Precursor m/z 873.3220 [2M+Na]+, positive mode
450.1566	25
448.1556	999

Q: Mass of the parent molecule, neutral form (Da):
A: 425.1661
Q: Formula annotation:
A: C24H27NO4S
Q: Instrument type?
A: Bruker timsTOF Pro 2
Q: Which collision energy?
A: 60 eV
Q: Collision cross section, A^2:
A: 284.6
